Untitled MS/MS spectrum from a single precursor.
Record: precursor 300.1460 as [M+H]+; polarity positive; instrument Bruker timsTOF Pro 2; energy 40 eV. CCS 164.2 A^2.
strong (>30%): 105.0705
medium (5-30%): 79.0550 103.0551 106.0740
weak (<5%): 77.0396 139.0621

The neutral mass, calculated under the [M+H]+ assumption, is 300.1460 - 1.0073 = 299.1387 Da.
Got 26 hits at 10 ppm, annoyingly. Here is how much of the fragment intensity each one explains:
C15H17N5O2 +1.7 ppm, 100%
C12H18FN5O3 -2.2 ppm, 100%
C13H22N3O3P -3.9 ppm, 100%
Candidate C15H17N5O2 preferred (+1.7 ppm, RDBE 10); candidates such as C12H18FN5O3 achieve the same coverage only with more heteroatom kinds.
Working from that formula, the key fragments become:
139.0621 C5H7N4O+, loss of C10H11NO
105.0705 C8H9+, loss of C7H9N5O2
103.0551 C8H7+, loss of C7H11N5O2
79.0550 C6H7+, loss of C9H11N5O2
77.0396 C6H5+, loss of C9H13N5O2; phenyl
Cleavage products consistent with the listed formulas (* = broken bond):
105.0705 *Cc1ccc(C)cc1
103.0551 *Cc1ccc(C)cc1
79.0550 *c1ccc(*)cc1
77.0396 *c1ccc(*)cc1
Structure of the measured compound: 1-[(4-methylphenyl)methyl]-5-oxo-N-(4H-1,2,4-triazol-3-yl)pyrrolidine-3-carboxamide, C15H17N5O2, Cc1ccc(CN2CC(C(=O)Nc3nnc[nH]3)CC2=O)cc1.
